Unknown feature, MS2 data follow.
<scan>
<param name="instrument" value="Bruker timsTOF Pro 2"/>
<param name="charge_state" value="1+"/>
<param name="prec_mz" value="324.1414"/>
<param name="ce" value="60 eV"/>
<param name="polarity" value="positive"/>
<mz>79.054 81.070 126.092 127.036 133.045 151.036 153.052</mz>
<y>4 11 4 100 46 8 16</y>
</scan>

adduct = [M+H]+
precursor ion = C17H20F2NO3+
fragments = 153.052 C9H7F2+, 133.045 C9H6F+, 127.036 C7H5F2+
formula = C17H19F2NO3
rdbe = 8
groups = carboxylic acid, amide, benzene ring, aryl fluoride
smiles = O=C(O)C1CCC(NC(=O)C2CC2c2c(F)cccc2F)CC1
